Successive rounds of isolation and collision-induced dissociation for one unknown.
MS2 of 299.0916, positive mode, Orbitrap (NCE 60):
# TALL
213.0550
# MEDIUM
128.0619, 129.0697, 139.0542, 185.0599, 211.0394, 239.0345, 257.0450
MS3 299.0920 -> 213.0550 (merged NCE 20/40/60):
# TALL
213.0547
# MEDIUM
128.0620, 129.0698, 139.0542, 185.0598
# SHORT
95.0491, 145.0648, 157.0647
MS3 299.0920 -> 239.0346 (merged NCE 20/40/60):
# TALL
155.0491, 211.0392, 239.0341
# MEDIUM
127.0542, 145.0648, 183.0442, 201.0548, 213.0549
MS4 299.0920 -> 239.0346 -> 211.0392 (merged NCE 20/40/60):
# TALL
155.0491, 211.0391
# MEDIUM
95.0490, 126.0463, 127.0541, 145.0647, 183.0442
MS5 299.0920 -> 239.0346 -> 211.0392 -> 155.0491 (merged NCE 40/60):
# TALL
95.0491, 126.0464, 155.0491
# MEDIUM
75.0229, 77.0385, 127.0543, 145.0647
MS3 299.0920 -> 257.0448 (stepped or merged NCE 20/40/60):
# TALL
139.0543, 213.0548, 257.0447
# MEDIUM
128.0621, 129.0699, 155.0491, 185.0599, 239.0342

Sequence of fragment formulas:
C17H15O5+ -(C4H6O2)-> C13H9O3+
C17H15O5+ -(C3H8O)-> C14H7O4+ -(CO)-> C13H7O3+ -(C2O2)-> C11H7O+
C17H15O5+ -(C3H6)-> C14H9O5+
{"adduct": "[M+H]+", "formula": "C17H14O5", "smiles": "CC(C)Oc1ccc2c(=O)c3cc(C(=O)O)ccc3oc2c1"}
